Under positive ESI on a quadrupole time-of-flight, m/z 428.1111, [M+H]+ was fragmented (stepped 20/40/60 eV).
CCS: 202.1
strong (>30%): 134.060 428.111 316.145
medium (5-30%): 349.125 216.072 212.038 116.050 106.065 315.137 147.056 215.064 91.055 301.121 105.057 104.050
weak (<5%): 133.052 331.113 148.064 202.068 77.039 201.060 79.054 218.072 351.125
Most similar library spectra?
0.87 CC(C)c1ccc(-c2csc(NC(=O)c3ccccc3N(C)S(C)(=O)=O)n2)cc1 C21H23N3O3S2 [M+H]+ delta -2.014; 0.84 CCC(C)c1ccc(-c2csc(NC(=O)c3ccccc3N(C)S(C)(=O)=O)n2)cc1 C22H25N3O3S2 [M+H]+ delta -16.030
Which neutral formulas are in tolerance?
C21H21N3O3S2 (+3.3 ppm), C10H18F5N7O4S (-5.4 ppm), C17H25Cl2F2N3OS (-5.9 ppm), C15H18ClN7O6 (+7.3 ppm), C16H22N5O5PS (-9.6 ppm); 239 CHNOPSFCl formulas within 10 ppm
Formula:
C21H21N3O3S2
What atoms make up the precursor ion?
C21H22N3O3S2+
Fragment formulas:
349.125 C20H19N3OS+, 215.064 C12H11N2S+, 212.038 C9H10NO3S+, 147.056 C8H7N2O+, 134.060 C8H8NO+, 116.050 C8H6N+, 106.065 C7H8N+, 91.055 C7H7+
Predicted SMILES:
CN(c1ccccc1C(=O)Nc1nc(-c2ccc3c(c2)CCC3)cs1)S(C)(=O)=O
Identify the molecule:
N-[4-(2,3-dihydro-1H-inden-5-yl)-1,3-thiazol-2-yl]-2-(N-methylmethanesulfonamido)benzamide
